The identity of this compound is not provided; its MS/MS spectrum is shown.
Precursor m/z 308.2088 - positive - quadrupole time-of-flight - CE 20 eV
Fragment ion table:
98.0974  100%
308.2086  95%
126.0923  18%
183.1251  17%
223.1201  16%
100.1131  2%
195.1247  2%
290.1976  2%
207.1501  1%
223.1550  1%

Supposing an [M+H]+ ion, M works out to 308.2088 - 1.0073 = 307.2015 Da.
The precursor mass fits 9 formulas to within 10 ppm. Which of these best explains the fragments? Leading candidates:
C12H26FN5O3 -1.4 ppm, 99%
C15H25N5O2 +2.3 ppm, 100%
C13H30N3O3P -3.1 ppm, 100%
C14H30ClN3O2 -3.7 ppm, 78%
C10H26ClN9 +5.1 ppm, 77%
Tie-break: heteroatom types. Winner C15H25N5O2 (+2.3 ppm, RDBE 6); runner-up C13H30N3O3P needs more element kinds.
Main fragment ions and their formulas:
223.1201 C10H15N4O2+, loss of C5H11N
183.1251 C8H15N4O+, loss of C7H11NO
126.0923 C7H12NO+, loss of C8H14N4O
98.0974 C6H12N+, loss of C9H14N4O2
Fragment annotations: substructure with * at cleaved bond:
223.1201 *CC(=O)N1CC(OC)CC1c1nc(C)n[nH]1
183.1251 *N1CC(OC)CC1c1nc(C)n[nH]1
126.0923 *C(=O)CN(CC)C1CC1
98.0974 *CN(CC)C1CC1
Taken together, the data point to 2-[cyclopropyl(ethyl)amino]-1-[(2S,4R)-4-methoxy-2-(3-methyl-1H-1,2,4-triazol-5-yl)pyrrolidin-1-yl]ethan-1-one (C15H25N5O2; CCN(CC(=O)N1CC(OC)CC1c1nc(C)n[nH]1)C1CC1).
